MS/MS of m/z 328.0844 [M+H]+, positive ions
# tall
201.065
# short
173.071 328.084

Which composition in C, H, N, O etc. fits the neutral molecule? C17H14ClN3O2
Determine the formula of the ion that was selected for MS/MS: C17H15ClN3O2+
Please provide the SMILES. O=C(CCc1nc(=O)c2ccccc2[nH]1)Nc1cccc(Cl)c1
Which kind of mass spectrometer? Orbitrap ID-X
Which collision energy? 20% (normalized)
